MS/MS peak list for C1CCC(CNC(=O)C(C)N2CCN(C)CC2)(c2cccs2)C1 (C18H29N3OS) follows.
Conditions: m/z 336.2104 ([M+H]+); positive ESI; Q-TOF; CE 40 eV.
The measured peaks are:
m/z	intensità
70.0659	9.6
84.0815	24.9
98.0844	4.9
112.0998	3.2
127.1233	100.0
Collision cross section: 181.6
